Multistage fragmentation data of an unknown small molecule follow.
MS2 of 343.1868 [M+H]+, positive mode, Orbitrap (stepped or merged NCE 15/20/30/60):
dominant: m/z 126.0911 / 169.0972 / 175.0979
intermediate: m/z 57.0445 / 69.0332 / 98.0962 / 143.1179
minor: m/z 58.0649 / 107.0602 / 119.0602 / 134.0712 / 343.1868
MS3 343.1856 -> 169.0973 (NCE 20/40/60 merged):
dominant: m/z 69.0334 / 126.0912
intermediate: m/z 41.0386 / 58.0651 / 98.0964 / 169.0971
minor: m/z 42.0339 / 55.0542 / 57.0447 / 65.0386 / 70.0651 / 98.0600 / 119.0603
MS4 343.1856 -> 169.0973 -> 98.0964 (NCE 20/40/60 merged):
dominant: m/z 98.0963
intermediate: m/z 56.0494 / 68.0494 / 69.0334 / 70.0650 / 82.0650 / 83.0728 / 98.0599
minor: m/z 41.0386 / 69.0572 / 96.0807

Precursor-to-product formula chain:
C17H23N6O2+ -(C9H10N4)-> C8H13N2O2+ -(C2HNO2)-> C6H12N+
{"formula": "C17H22N6O2", "smiles": "Cc1nc(-c2cccc(NC(=O)NC(C)CN3CCCC3=O)c2)n[nH]1"}
